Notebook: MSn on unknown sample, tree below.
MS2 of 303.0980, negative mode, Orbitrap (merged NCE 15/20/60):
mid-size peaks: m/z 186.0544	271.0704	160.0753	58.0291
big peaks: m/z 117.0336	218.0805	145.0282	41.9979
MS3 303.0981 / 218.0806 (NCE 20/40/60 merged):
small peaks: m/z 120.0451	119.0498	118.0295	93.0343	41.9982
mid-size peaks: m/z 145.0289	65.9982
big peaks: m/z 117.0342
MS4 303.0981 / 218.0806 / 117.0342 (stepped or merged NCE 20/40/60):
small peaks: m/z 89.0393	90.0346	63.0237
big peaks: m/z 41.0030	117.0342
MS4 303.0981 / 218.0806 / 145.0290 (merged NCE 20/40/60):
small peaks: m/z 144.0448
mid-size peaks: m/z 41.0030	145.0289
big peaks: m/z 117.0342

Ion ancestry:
C15H15N2O5-, minus C3H3NO2 gives C12H12NO3-, minus C4H7NO2 gives C8H5O-
C15H15N2O5-, minus C3H3NO2 gives C12H12NO3-, minus C3H7NO gives C9H5O2-
1. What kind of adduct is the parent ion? [M-H]-
2. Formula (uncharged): C15H16N2O5
3. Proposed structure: COC(=O)C1C2c3ccccc3OC1(C)NC(=O)N2C(C)=O
4. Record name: (Chimeric precursor selection)
